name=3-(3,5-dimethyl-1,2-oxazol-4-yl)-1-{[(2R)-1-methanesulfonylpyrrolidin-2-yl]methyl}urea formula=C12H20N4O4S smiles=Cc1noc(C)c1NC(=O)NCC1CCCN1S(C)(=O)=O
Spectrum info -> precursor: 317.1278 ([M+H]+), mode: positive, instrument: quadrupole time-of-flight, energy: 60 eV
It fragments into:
127.0869 999
84.0813 820
86.0608 207
96.0453 148
82.0655 90
100.0765 78
85.0410 53
99.0918 46
